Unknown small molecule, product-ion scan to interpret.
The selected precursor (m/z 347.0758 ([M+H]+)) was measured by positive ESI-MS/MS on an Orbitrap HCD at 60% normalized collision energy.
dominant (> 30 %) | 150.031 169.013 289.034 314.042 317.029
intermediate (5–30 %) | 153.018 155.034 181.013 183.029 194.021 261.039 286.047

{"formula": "C17H14O8", "groups": "phenol; methoxy; benzene ring", "smiles": "COc1c(O)ccc(O)c1-c1cc(=O)c2c(O)cc(O)c(OC)c2o1", "name": "Ganhuangenin"}
